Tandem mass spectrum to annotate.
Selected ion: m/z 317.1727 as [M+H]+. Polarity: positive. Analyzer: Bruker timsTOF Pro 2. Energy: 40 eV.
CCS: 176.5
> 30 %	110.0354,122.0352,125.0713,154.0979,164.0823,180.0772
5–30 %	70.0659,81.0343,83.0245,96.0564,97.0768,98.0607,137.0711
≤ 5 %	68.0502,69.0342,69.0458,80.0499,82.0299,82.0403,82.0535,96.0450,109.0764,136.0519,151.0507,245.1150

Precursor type [M+H]+; M(neutral) = 317.1727 - 1.0073 = 316.1654 Da.
32 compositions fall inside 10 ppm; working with C15H20N6O2 (+2.1 ppm; RDBE 9).
Interpreting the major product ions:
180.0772 C8H10N3O2+, loss of C7H11N3
164.0823 C8H10N3O+, loss of C7H11N3O
154.0979 C7H12N3O+, loss of C8H9N3O
125.0713 C6H9N2O+, loss of C9H12N4O
122.0352 C5H4N3O+, loss of C10H17N3O
110.0354 C4H4N3O+, loss of C11H17N3O
98.0607 C5H8NO+, loss of C10H13N5O
Proposed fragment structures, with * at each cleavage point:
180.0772 *C(=O)N1CCC(c2nc(C)no2)C1
164.0823 *C(=O)Nc1ccnn1C1CCC1
154.0979 *N1CCC(c2nc(C)no2)C1
110.0354 *C(=O)Nc1ccnn1*
Everything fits N-(1-cyclobutyl-1H-pyrazol-5-yl)-3-(3-methyl-1,2,4-oxadiazol-5-yl)pyrrolidine-1-carboxamide, C15H20N6O2, SMILES Cc1noc(C2CCN(C(=O)Nc3ccnn3C3CCC3)C2)n1.
This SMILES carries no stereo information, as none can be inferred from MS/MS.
